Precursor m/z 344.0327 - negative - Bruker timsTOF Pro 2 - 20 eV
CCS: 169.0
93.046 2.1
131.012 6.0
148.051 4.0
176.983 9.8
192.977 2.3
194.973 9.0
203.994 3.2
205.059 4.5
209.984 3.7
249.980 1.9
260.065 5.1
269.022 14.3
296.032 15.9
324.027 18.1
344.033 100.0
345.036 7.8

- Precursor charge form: [M-H]-
- Neutral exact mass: 345.0395
- Neutral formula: C13H10F3N3O3S
- Which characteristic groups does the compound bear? amide, sulfonamide, benzene ring, pyridine, aryl fluoride
- Predicted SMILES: O=S(=O)(NCC(=O)Nc1cccnc1)c1cc(F)c(F)cc1F
